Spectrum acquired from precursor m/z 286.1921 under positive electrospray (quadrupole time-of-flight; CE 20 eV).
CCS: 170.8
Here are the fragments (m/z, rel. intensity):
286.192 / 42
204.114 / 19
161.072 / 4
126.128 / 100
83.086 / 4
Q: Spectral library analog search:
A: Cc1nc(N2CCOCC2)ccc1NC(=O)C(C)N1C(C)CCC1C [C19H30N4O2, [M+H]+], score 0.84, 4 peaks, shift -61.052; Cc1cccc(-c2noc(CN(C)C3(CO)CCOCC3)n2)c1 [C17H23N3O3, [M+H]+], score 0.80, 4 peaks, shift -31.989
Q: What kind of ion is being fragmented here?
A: [M+H]+
Q: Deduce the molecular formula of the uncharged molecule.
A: C17H23N3O
Q: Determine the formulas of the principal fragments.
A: 204.114 C11H14N3O+; 161.072 C9H9N2O+; 126.128 C8H16N+; 83.086 C6H11+
Q: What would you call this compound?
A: 2-{[(1-cyclobutylethyl)(methyl)amino]methyl}-3-methyl-3,4-dihydroquinazolin-4-one
Q: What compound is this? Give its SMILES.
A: CC(C1CCC1)N(C)Cc1nc2ccccc2c(=O)n1C
